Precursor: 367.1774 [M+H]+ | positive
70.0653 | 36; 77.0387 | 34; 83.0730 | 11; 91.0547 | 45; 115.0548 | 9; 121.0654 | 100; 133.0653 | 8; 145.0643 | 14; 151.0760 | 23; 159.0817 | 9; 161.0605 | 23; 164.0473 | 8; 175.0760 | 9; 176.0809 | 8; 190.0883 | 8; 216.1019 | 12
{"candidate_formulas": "C20H22N4O3 (+2.5 ppm), C12H26F4N4O2S (-3.1 ppm), C18H21F3N4O (+9.2 ppm); 64 CHNOPSFCl formulas within 10 ppm", "formula": "C20H22N4O3", "diagnostic_ions": "91.0547 = benzyl/tropylium, 77.0387 = phenyl, 70.0653 = pyrrolinium (proline/pyrrolidine immonium)", "groups": "amide, methoxy, benzene ring, pyrrolidine", "smiles": "COc1ccc(C2CCCN2C(=O)Cn2nnc3ccccc32)c(OC)c1", "instrument": "Bruker timsTOF Pro 2", "collision_energy": "60 eV", "ccs": "189.6"}
